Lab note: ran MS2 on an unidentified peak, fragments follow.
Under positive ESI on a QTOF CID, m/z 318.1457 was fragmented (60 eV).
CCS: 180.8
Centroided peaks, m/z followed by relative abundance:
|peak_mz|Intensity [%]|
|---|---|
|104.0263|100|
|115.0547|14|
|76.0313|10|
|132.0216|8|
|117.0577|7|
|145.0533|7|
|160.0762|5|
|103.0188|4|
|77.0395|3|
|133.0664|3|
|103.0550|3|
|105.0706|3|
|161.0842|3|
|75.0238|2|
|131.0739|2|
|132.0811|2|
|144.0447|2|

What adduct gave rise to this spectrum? [M+H]+. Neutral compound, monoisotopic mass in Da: 317.1376. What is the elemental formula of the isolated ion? C16H20N3O4+. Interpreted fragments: 160.0762 C10H10NO+, 145.0533 C9H7NO+, 117.0577 C8H7N+, 103.0188 C7H3O+, 77.0395 C6H5+, 76.0313 C6H4+. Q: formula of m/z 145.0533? C9H7NO+. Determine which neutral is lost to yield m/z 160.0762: C6H10N2O3. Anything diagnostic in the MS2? 77.0395 = phenyl. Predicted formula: C16H19N3O4. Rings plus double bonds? 9. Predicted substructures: amide, benzene ring, morpholine. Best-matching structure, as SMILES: NC(=O)C1CN(C(=O)c2ccc(C(=O)NC3CC3)cc2)CCO1.
